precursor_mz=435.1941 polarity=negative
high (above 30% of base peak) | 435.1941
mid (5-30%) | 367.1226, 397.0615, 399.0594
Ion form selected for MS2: [M+Cl]-. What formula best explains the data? C24H32O5. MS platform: Orbitrap ID-X. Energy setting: merged NCE 15/20/60.
